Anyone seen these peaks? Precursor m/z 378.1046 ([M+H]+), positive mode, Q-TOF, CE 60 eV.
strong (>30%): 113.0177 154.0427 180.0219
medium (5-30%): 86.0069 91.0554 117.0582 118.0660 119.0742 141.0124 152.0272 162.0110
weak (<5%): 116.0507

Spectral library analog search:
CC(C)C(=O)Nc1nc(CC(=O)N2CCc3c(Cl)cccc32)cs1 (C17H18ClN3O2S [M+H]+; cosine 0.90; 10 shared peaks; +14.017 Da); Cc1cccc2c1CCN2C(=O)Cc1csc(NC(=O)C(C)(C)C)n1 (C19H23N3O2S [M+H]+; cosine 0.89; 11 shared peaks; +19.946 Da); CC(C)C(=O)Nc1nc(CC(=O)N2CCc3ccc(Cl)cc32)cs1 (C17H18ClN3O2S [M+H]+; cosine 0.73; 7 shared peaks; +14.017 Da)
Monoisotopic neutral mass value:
377.0965
What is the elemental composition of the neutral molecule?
C18H20ClN3O2S
Which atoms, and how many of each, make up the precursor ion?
C18H21ClN3O2S+
What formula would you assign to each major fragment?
180.0219 C7H6N3OS+; 154.0427 C6H8N3S+; 152.0272 C6H6N3S+
Identify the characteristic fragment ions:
91.0554 = benzyl/tropylium
What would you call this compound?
N-{4-[2-(4-chloro-2,3-dihydro-1H-indol-1-yl)-2-oxoethyl]-1,3-thiazol-2-yl}-2,2-dimethylpropanamide
Putative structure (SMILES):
CC(C)(C)C(=O)Nc1nc(CC(=O)N2CCc3c(Cl)cccc32)cs1
